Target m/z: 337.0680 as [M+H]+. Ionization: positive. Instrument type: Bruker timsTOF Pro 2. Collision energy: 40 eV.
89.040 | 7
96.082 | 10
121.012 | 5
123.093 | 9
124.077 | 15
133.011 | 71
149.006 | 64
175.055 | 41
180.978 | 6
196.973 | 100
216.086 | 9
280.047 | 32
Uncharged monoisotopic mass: 336.0602. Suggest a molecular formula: C15H16N2O3S2. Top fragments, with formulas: 280.047 C13H14NO2S2+, 196.973 C8H5O2S2+, 180.978 C8H5OS2+, 133.011 C8H5S+, 124.077 C7H10NO+, 123.093 C7H11N2+, 96.082 C6H10N+, 89.040 C7H5+. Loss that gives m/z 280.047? C2H3NO. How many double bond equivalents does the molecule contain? 9. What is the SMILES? C1CNC(=O)C12CCCN2S(=O)(=O)c1csc2ccccc12. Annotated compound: 1-(1-benzothiophene-3-sulfonyl)-1,7-diazaspiro[4.4]nonan-6-one.
